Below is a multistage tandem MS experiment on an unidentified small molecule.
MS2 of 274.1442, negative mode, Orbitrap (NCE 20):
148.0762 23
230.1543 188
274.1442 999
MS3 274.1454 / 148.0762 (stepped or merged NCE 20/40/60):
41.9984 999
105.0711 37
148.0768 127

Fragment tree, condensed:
C16H20NO3-, minus C7H10O2 gives C9H10NO-
Adduct	[M-H]-
Formula	C16H21NO3
Smiles	Cc1cccc(C(=O)N2CCC(CC(=O)O)CC2)c1C
